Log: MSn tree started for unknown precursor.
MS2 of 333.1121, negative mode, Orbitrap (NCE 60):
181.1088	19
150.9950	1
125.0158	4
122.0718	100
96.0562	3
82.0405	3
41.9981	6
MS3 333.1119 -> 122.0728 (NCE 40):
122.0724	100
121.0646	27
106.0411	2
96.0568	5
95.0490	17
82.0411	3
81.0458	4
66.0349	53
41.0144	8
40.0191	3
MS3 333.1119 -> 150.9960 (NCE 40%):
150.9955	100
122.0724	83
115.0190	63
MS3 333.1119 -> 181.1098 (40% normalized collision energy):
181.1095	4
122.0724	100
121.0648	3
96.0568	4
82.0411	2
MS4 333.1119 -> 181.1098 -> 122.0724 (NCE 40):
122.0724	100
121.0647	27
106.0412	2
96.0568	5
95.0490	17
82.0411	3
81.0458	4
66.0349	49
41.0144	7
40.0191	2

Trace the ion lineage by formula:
C16H18ClN4O2- -(C10H10ClNO2)-> C6H8N3-
C16H18ClN4O2- -(C8H14N4O)-> C8H4ClO-
C16H18ClN4O2- -(C8H5ClO)-> C8H13N4O- -(C2H5NO)-> C6H8N3-
Which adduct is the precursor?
[M-H]-
Formula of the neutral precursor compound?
C16H19ClN4O2
In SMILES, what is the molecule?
Cc1nc(C2CCC(CNC(=O)Cc3ccccc3Cl)O2)n[nH]1
